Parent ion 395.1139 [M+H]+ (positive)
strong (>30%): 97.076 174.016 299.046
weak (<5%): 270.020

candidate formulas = C22H22Cl2F2 (-0.1 ppm), C15H18N6O5S (+1.7 ppm), C18H17F3N4OS (-2.3 ppm), C12H22ClF3N4O3S (+3.3 ppm); 92 CHNOPSFCl formulas within 5 ppm
formula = C18H17F3N4OS
precursor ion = C18H18F3N4OS+
smiles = FC(F)(F)c1ccc(C(=O)NCC(c2ccsc2)n2nc(C)cc2C)cn1
instrument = Orbitrap ID-X
collision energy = 30% (normalized)
